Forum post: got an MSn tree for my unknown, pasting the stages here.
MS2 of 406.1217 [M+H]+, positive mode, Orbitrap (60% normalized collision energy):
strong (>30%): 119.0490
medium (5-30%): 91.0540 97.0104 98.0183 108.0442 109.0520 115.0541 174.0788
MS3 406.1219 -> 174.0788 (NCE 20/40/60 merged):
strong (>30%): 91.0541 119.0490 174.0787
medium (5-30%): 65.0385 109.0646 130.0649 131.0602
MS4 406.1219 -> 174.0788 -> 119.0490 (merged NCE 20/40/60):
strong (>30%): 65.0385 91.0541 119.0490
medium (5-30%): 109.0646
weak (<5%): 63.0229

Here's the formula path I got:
C22H20N3O3S+ -(C12H10NO2S)-> C10H10N2O+ -(C2H3N2)-> C8H7O+
1. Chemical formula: C22H19N3O3S
2. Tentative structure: Cc1ccccc1-c1nnc(COc2ccc(NC(=O)Cc3cccs3)cc2)o1
3. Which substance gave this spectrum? N-(4-{[5-(2-METHYLPHENYL)-1,3,4-OXADIAZOL-2-YL]METHOXY}PHENYL)-2-(THIOPHEN-2-YL)ACETAMIDE
